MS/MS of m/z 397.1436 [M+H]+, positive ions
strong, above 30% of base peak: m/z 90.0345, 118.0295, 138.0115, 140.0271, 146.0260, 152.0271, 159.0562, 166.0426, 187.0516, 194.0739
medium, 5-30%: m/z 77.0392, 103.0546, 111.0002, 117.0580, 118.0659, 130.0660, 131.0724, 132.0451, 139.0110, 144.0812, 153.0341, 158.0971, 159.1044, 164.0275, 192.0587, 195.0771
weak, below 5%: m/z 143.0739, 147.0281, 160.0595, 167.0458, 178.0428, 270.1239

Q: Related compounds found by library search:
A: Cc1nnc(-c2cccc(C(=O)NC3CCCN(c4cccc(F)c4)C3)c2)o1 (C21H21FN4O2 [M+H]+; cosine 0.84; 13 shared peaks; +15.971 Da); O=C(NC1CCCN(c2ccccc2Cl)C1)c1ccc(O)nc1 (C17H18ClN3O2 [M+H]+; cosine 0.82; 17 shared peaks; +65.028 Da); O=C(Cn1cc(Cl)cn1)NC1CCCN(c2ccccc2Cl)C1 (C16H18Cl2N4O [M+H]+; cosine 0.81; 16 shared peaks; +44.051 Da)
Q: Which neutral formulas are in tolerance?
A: C16H24ClF3N4S (+0.2 ppm), C21H21ClN4O2 (+2.6 ppm), C20H22F2O6 (-5.4 ppm), C11H25FN2O12 (-7.1 ppm); 159 CHNOPSFCl formulas within 10 ppm
Q: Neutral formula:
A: C21H21ClN4O2
Q: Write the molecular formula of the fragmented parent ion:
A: C21H22ClN4O2+
Q: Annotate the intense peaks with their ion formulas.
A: 194.0739 C11H13ClN+; 166.0426 C9H9ClN+; 138.0115 C7H5ClN+; 118.0295 C7H4NO+; 90.0345 C6H4N+
Q: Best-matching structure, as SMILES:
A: Cc1nnc(-c2cccc(C(=O)NC3CCCN(c4ccccc4Cl)C3)c2)o1
Q: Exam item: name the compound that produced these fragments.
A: N-[1-(2-chlorophenyl)piperidin-3-yl]-3-(5-methyl-1,3,4-oxadiazol-2-yl)benzamide
Q: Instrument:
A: Bruker timsTOF Pro 2
Q: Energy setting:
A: 60 eV
Q: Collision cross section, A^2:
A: 201.1
